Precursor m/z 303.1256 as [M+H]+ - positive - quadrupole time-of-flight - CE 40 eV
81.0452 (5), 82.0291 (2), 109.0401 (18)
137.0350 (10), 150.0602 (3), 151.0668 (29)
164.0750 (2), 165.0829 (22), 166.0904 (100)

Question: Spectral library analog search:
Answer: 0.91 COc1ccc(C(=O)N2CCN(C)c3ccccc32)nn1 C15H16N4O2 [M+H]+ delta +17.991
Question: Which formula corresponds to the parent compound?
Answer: C15H15FN4O2
Question: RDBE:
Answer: 10
Question: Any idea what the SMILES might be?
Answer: c1cc(F)cc2c1N(C)CCN2C(=O)c1ccc(OC)nn1
